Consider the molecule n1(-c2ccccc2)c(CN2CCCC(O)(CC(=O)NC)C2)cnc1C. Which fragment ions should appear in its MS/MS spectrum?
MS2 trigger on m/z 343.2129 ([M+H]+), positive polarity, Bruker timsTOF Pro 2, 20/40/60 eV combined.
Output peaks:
77.039 3
103.055 11
130.066 19
144.081 2
159.092 2
171.093 100
173.129 3
343.213 4
Ion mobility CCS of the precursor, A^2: 174.9
